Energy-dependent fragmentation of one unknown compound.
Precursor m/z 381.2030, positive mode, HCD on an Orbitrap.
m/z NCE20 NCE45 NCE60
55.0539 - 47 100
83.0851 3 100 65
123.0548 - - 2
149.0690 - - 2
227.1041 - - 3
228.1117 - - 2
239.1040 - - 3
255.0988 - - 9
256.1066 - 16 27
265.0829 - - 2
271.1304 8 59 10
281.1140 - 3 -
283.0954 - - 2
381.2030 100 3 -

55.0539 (C4H7+) becomes the base peak at high energy, while 381.2030 (C20H25N6O2+) holds that role at low energy.
1. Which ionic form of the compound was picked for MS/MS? [M+H]+
2. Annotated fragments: 271.1304 C13H15N6O+; 83.0851 C6H11+; 55.0539 C4H7+
3. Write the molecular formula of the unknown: C20H24N6O2
4. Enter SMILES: COc1ccc(Nc2ncnc3c2cnn3C)cc1NC(=O)C1CCCCC1
